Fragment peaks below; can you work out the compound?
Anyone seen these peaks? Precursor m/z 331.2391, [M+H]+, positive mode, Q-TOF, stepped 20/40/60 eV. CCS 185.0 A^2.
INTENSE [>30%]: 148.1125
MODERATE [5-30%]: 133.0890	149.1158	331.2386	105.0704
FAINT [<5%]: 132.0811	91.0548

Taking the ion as [M+H]+, the neutral mass is 331.2391 - 1.0073 = 330.2318 Da.
Got 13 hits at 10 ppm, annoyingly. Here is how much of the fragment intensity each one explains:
C13H30N8S +1.2 ppm, 91%
C20H30N2O2 +3.3 ppm, 94%
C15H28F2N6 -7.7 ppm, 91%
While C20H30N2O2 and C13H30N8S explain an equal share of the peaks, the assignment goes to C20H30N2O2 (+3.3 ppm, RDBE 7).
Major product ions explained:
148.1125 C10H14N+, loss of C10H17NO2
133.0890 C9H11N+, loss of C11H20NO2
132.0811 C9H10N+, loss of C11H21NO2
105.0704 C8H9+, loss of C12H22N2O2
91.0548 C7H7+, loss of C13H24N2O2; benzyl/tropylium
Fragmentation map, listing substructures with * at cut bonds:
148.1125 *C(Cc1ccccc1)N(C)C
105.0704 *C(*)Cc1ccccc1
91.0548 *Cc1ccccc1
The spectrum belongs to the C20H30N2O2 compound CCOC1CC2(CCN(C(=O)C(Cc3ccccc3)N(C)C)C2)C1.
